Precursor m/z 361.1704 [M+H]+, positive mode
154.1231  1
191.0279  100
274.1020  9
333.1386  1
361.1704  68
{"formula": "C18H24N4O2S", "smiles": "CC1C(N2CCOCC2)CCN1C(=O)c1cn(C)nc1-c1cccs1", "name": "4-[(2R,3R)-2-methyl-1-[1-methyl-3-(thiophen-2-yl)-1H-pyrazole-4-carbonyl]pyrrolidin-3-yl]morpholine", "instrument": "Bruker timsTOF Pro 2", "collision_energy": "20 eV", "ccs": "183.4"}
